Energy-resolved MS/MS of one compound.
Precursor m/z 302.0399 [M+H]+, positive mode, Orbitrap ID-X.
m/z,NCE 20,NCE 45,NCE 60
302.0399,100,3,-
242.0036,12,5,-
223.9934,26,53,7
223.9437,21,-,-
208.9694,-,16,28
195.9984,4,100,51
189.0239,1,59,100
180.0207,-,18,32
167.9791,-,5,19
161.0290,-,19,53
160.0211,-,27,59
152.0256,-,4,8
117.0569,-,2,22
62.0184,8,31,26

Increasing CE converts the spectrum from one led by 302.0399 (C16H13ClNOS+) to one led by 189.0239 (C10H7NOS+).
Fragments: 223.9934 C10H7ClNOS+, 208.9694 C9H4ClNOS+, 195.9984 C9H7ClNS+, 189.0239 C10H7NOS+, 180.0207 C9H7ClNO+, 161.0290 C9H7NS+, 160.0211 C9H6NS+
Formula: C16H12ClNOS
Smiles: Cn1c(=O)c(Sc2ccccc2)c(Cl)c2ccccc21
